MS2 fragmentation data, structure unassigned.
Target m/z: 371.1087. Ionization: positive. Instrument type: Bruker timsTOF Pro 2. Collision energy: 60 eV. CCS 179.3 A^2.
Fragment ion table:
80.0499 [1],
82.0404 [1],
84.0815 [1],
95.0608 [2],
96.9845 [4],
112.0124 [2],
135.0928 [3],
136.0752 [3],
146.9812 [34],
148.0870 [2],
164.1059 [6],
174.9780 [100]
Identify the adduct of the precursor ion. [M+H]+. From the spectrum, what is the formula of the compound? C16H17ClF2N4O2. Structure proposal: COCc1n[nH]c(C2CCCCN2C(=O)c2cc(F)c(F)cc2Cl)n1. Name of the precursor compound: 1-(2-chloro-4,5-difluorobenzoyl)-2-[3-(methoxymethyl)-1H-1,2,4-triazol-5-yl]piperidine.
